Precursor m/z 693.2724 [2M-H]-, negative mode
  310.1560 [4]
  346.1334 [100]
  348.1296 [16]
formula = C18H22ClN3O2
groups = phenol; secondary amine; benzene ring; pyrazole; aryl chloride
smiles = Oc1cc(Cl)cc(CNC2CCOC2c2cnn(CC3CC3)c2)c1
name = rac-3-chloro-5-({[(2R,3S)-2-[1-(cyclopropylmethyl)-1H-pyrazol-4-yl]oxolan-3-yl]amino}methyl)phenol
instrument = Bruker timsTOF Pro 2
collision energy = 20/40/60 eV combined
ccs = 268.6
